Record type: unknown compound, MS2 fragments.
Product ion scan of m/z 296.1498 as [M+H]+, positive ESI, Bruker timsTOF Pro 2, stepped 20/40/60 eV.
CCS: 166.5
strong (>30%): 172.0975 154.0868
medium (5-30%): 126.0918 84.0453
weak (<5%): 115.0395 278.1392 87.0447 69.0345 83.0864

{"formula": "C15H21NO5", "smiles": "COc1ccccc1OC(C)CNC(=O)C(C)CC(=O)O"}
